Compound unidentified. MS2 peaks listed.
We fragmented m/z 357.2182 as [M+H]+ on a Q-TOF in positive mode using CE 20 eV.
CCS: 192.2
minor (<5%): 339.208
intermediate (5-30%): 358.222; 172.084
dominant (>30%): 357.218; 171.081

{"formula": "C21H28N2O3", "smiles": "COc1ccc2cc(CN3CCCC(O)(CC(=O)N(C)C)C3)ccc2c1"}
